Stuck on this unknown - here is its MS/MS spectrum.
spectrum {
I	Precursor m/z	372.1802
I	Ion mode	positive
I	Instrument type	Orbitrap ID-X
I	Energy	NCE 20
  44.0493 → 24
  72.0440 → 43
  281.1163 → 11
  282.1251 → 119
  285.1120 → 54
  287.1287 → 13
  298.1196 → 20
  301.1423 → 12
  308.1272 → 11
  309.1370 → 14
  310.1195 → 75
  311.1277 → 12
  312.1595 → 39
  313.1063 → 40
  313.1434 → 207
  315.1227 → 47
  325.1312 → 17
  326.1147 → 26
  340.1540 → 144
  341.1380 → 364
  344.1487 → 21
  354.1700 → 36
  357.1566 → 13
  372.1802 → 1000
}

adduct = [M+H]+
neutral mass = 371.1733
precursor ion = C21H26NO5+
fragments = 341.1380 C20H21O5+; 340.1540 C20H22NO4+; 313.1434 C19H21O4+; 310.1195 C19H18O4+; 282.1251 C18H18O3+
neutral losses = CH5N (methylamine) to 341.1380; CH4O (methanol) to 340.1540
formula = C21H25NO5
rdbe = 10
class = Hydrocarbon derivatives > Tropones
np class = Alkaloids / Tyrosine alkaloids / Phenethylisoquinoline alkaloids
groups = methoxy; secondary amine; benzene ring
smiles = CNC1CCc2cc(OC)c(OC)c(OC)c2-c2ccc(OC)c(=O)cc21
name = Demecolcine
